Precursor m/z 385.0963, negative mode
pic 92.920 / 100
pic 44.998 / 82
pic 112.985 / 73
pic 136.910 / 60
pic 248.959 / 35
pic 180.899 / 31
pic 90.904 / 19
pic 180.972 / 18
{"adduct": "[M+Cl]-", "neutral_mass": "350.1267", "formula": "C20H18N2O4", "smiles": "O=C(COc1ccccc1)Nc1cccc(C(=O)NCc2ccco2)c1", "instrument": "Orbitrap ID-X, MSn scans merged into one pseudo-MS2", "collision_energy": "NCE 15/20/40/60 merged"}
